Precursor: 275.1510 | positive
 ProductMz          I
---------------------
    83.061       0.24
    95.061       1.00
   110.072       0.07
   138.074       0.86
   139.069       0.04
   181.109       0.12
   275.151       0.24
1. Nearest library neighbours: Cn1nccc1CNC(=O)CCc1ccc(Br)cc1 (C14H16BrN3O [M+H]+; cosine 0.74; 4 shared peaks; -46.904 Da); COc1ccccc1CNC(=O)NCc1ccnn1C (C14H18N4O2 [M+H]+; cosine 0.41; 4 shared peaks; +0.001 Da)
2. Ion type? [M+H]+
3. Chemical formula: C14H18N4O2
4. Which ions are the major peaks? 181.109 C8H13N4O+; 110.072 C5H8N3+; 95.061 C5H7N2+; 83.061 C4H7N2+
5. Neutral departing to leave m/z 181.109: C6H6O
6. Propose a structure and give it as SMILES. Cn1nccc1CNC(=O)NCCOc1ccccc1
7. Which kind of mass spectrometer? Bruker timsTOF Pro 2
8. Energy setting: stepped 20/40/60 eV
9. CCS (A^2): 163.9
